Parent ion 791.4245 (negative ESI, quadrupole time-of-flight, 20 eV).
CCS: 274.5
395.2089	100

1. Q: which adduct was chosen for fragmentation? [2M-H]-
2. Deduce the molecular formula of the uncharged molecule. C22H28N4O3
3. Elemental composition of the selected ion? C44H55N8O6-
